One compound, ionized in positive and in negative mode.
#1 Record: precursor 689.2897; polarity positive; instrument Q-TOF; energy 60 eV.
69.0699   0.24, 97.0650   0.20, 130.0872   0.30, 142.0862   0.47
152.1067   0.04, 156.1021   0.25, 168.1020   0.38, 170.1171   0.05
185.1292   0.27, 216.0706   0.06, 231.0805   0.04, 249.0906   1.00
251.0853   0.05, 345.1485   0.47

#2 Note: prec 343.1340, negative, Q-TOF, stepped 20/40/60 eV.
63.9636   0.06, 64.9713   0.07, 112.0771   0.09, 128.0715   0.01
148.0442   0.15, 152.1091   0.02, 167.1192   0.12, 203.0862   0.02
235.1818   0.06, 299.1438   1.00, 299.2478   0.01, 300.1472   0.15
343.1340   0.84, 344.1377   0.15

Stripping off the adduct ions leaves 344.1412 from 689.2897 as [2M+H]+; 344.1413 from 343.1340 as [M-H]-.
- Give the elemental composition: C15H24N2O5S
- Write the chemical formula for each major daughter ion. from the [2M+H]+ precursor, 249.0906 C9H17N2O4S+; 152.1067 C9H14NO+; 130.0872 C6H12NO2+; 97.0650 C6H9O+; 69.0699 C5H9+
- Write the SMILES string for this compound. O=C(O)C1CCCN(S(=O)(=O)C2CN(C(=O)C3CCCC3)C2)C1
